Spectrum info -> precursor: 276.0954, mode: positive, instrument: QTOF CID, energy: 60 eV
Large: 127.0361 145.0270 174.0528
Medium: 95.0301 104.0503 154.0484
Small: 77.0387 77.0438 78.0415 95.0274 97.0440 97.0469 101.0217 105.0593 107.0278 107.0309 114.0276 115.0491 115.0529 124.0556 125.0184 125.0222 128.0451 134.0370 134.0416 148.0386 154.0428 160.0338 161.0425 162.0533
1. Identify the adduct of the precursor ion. [M+H]+
2. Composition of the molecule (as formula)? C11H12F3N3O2
3. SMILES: CNC(=O)NC(=O)CNc1cccc(C(F)(F)F)c1
